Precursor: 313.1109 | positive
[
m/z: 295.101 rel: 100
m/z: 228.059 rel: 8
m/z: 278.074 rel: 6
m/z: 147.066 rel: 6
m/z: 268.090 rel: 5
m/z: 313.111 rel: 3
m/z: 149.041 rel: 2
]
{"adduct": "[M+H]+", "formula": "C16H16N4OS", "neutral_losses": "H2O (water) to 295.101", "smiles": "OC(CNc1ncnc2ncccc12)(c1cccs1)C1CC1", "instrument": "Orbitrap ID-X", "collision_energy": "20% (normalized)"}
